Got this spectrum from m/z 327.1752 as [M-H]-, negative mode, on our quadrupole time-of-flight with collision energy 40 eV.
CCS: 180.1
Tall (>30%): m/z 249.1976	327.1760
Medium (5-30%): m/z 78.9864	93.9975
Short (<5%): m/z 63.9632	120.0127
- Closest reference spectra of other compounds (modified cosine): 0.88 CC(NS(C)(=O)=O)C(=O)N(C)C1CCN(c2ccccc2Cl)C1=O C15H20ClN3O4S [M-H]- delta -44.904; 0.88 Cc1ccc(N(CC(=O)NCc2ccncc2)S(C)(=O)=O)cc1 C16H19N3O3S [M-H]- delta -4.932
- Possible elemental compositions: C16H28N2O3S (+1.3 ppm), C11H29ClN6OS (+3.9 ppm), C18H29ClO3 (+6.0 ppm), C9H25FN8O2S (+6.0 ppm); 34 CHNOPSFCl formulas within 10 ppm
- What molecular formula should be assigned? C16H28N2O3S
- Proposed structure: CC(NS(C)(=O)=O)C(=O)NC(C)C12CC3CC(CC(C3)C1)C2
